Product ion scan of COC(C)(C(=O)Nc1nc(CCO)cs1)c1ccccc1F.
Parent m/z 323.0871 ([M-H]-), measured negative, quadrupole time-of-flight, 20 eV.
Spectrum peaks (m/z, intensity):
tall (over 30%): 214.057 / 242.052 / 258.047 / 273.071 | medium (5 to 30%): 176.072 / 183.092 / 241.044 / 285.071 / 323.088 | short (up to 5%): 200.041 / 213.049 / 293.077
Collision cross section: 176.4
